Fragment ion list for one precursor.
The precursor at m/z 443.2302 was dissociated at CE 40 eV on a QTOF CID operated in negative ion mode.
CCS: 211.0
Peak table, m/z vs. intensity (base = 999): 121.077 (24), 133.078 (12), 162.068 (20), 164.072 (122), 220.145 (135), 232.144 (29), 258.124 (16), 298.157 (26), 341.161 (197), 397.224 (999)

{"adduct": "[M+HCOO]-", "formula": "C22H30N4O3", "groups": "amide; lactam; methoxy; benzene ring; pyrazole", "smiles": "COCc1ccc(C(=O)NCC2CC(=O)N(C(C)(C)C)C2c2cnn(C)c2)cc1"}
